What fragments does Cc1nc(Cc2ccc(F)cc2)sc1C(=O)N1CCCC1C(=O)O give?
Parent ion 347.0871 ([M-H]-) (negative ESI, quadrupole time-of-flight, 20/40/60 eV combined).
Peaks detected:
303.097   100%, 206.044   80%, 347.087   64%, 168.048   40%, 70.995   37%, 98.990   9%, 151.003   8%, 134.041   6%, 151.088   5%
Ion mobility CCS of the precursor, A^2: 189.9
